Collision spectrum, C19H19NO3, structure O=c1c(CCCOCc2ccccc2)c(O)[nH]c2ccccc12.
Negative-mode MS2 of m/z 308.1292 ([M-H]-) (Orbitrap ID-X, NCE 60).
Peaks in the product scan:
- above 30% of base peak: 107.050, 172.040, 200.071
- 5-30%: 105.034, 131.037, 144.045, 159.032, 173.047
- below 5%: 121.029, 156.081, 182.060, 184.040
